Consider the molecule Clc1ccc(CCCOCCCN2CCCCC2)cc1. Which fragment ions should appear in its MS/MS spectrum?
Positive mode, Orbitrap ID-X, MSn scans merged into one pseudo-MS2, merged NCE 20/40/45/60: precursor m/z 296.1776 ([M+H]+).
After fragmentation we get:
41.0386 3
42.0338 8
44.0495 3
55.0541 16
69.0697 5
70.0650 10
89.0385 4
96.0806 4
98.0963 100
98.9995 2
125.0151 16
126.1276 56
296.1775 72
